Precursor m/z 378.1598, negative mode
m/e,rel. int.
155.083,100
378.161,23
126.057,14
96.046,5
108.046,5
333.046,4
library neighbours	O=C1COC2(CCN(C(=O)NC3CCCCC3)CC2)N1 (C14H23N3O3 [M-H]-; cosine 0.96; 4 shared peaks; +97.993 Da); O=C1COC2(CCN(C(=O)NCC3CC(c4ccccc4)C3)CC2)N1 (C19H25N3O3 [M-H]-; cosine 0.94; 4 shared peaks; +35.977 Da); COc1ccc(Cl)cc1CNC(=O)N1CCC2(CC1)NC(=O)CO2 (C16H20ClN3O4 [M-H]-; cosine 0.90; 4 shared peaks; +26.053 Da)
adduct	[M-H]-
candidate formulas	C11H28Cl2FN7O2 (+1.4 ppm), C19H26ClN3O3 (+2.1 ppm), C9H24ClF2N9O3 (+3.2 ppm), C12H28F2N3O6P (-3.4 ppm); 78 CHNOPSFCl formulas within 10 ppm
formula	C19H26ClN3O3
smiles	CC(C)C(CNC(=O)N1CCC2(CC1)NC(=O)CO2)c1ccc(Cl)cc1
name	N-[2-(4-chlorophenyl)-3-methylbutyl]-3-oxo-1-oxa-4,8-diazaspiro[4.5]decane-8-carboxamide
instrument	Bruker timsTOF Pro 2
collision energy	20 eV
ccs	188.8
